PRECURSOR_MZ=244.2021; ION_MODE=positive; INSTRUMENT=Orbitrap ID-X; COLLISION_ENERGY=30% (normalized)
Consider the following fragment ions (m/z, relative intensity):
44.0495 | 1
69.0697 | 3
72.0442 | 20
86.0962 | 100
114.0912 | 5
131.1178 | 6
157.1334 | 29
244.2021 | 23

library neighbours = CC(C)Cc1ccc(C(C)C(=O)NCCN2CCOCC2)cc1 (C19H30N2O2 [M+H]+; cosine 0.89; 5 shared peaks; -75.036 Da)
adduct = [M+H]+
formula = C12H25N3O2
fragments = 157.1334 C8H17N2O+; 131.1178 C6H15N2O+; 114.0912 C6H12NO+; 86.0962 C5H12N+; 72.0442 C3H6NO+
neutral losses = C4H9NO (morpholine) to 157.1334
groups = amide, primary amine, tertiary amine, morpholine
smiles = CCC(C)C(N)C(=O)NCCN1CCOCC1
